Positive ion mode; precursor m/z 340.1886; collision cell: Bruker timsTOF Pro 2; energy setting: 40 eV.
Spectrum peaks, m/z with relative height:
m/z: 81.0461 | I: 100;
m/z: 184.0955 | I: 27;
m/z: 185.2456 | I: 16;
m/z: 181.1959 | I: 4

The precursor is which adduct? [M+H]+
Exact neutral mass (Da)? 339.1808
What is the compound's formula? C17H21N7O
Which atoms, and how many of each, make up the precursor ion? C17H22N7O+
Calculate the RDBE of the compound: 11
Structural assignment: COC1CC(c2nc(-c3cccnc3)c[nH]2)N(Cc2cnnn2C)C1
Putative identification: 3-{2-[(2S,4R)-4-methoxy-1-[(1-methyl-1H-1,2,3-triazol-5-yl)methyl]pyrrolidin-2-yl]-1H-imidazol-4-yl}pyridine
